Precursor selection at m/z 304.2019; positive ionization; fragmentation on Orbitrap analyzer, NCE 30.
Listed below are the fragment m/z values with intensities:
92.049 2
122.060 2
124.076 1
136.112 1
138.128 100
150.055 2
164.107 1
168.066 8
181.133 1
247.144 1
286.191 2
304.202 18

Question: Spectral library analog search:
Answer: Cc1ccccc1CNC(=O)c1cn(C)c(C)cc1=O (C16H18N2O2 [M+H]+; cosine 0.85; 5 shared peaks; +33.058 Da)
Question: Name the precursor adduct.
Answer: [M+H]+
Question: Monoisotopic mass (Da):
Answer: 303.1947
Question: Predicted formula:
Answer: C17H25N3O2
Question: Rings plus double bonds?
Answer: 7
Question: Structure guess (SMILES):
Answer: COc1cc(C)cnc1C(=O)NCC1CCN(C2CC2)CC1
